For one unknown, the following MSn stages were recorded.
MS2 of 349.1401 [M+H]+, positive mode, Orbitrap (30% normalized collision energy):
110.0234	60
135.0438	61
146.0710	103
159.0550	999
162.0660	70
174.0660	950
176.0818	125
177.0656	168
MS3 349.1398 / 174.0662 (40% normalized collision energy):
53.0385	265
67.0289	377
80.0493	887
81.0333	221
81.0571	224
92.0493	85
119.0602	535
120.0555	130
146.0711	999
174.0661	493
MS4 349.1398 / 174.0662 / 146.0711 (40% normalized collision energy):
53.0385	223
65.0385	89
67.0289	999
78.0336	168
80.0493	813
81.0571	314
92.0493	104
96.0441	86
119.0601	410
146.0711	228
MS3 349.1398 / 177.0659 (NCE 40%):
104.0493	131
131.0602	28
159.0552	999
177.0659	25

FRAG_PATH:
C18H17N6O2+, minus C9H9N3O gives C9H8N3O+, minus CO gives C8H8N3+
Question: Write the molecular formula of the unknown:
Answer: C18H16N6O2
Question: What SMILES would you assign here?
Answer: Cn1nc(C(=O)N2CCc3nc4cc[nH]n4c(=O)c3C2)c2ccccc21
